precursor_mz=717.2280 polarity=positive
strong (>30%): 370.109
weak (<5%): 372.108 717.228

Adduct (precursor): [2M+Na]+
Which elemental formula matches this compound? C18H21NO4S
Which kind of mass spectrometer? Bruker timsTOF Pro 2
CE: stepped 20/40/60 eV
CCS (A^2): 271.6
